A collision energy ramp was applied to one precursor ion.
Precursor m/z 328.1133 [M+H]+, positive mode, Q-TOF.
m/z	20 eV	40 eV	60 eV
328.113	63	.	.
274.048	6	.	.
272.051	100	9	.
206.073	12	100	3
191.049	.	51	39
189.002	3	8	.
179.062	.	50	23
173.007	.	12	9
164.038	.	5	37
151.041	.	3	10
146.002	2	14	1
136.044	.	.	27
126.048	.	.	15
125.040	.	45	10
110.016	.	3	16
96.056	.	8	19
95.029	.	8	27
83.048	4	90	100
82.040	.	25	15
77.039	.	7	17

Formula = C14H18FN3O3S
Name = 4-fluoro-3-methoxy-N-[1-(2-methylpropyl)-1H-pyrazol-5-yl]benzene-1-sulfonamide
Smiles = COc1cc(S(=O)(=O)Nc2ccnn2CC(C)C)ccc1F
